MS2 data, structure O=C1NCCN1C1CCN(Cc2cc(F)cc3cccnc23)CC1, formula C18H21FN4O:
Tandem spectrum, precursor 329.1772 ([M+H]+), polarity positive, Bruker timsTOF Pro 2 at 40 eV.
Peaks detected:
**Strong (30-100%)** 160.0562
**Medium (5-30%)** 125.0713, 153.1026, 185.0639, 200.0875, 243.1294, 329.1768
**Weak (0-5%)** 82.0653, 162.0680, 189.0826, 241.1134
